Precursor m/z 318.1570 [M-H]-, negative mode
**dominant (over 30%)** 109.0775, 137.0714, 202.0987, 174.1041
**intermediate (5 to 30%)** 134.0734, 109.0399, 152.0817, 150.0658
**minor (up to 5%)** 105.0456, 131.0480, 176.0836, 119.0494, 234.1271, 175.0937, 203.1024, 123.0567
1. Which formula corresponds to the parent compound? C15H21N5O3
2. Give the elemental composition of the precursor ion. C15H20N5O3-
3. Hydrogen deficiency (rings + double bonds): 8
4. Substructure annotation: amide, methoxy, pyrrolidine, pyrazole
5. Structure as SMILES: COC1CC(c2nc(C)no2)N(C(=O)c2cc(C(C)C)[nH]n2)C1
6. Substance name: 5-[(2R,4R)-4-methoxy-1-[5-(propan-2-yl)-1H-pyrazole-3-carbonyl]pyrrolidin-2-yl]-3-methyl-1,2,4-oxadiazole
7. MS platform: Bruker timsTOF Pro 2
8. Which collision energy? 40 eV
9. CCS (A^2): 184.0
